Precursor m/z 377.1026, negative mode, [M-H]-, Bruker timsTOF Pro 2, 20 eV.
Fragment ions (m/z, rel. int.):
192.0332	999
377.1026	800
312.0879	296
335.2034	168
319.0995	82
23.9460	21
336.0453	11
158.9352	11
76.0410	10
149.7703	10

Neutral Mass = 378.1095
Precursor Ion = C17H18ClN4O4-
Fragments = 319.0995 C15H16ClN4O2-; 192.0332 C9H7ClN3-
Formula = C17H19ClN4O4
Rdbe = 10
Groups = carboxylic acid, amide, benzene ring, aryl chloride
Smiles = Cc1nc(C(=O)N(CC(=O)O)C2CCOCC2)nn1-c1ccc(Cl)cc1
Name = 2-{1-[1-(4-chlorophenyl)-5-methyl-1H-1,2,4-triazol-3-yl]-N-(oxan-4-yl)formamido}acetic acid
